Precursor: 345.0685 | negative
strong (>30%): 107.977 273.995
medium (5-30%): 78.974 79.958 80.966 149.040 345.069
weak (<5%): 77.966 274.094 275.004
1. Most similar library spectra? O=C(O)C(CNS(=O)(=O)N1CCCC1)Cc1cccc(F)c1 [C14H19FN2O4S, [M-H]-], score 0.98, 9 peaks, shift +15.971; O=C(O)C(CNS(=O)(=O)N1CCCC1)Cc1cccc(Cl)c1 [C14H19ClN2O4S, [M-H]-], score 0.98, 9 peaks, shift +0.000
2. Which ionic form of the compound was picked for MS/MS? [M-H]-
3. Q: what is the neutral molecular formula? C14H19ClN2O4S
4. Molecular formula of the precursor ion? C14H18ClN2O4S-
5. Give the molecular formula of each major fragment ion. 273.995 C10H9ClNO4S-; 79.958 O3S-; 78.974 HNO2S-; 77.966 NO2S-
6. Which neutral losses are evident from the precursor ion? C4H9N (pyrrolidine) to 273.995
7. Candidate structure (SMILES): O=C(O)C(CNS(=O)(=O)N1CCCC1)Cc1ccc(Cl)cc1
8. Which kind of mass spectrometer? Bruker timsTOF Pro 2
9. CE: stepped 20/40/60 eV
10. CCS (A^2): 178.4
